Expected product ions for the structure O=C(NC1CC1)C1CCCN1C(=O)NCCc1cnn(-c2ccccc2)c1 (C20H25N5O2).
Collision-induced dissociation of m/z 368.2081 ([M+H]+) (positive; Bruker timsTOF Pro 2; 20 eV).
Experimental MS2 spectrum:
m/z (Th)	intensity %
155.1187	100
283.1560	24
70.0658	19
214.0978	9
311.1510	9
181.0981	3
368.2081	2
188.1185	2
Ion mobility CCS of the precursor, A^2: 180.1
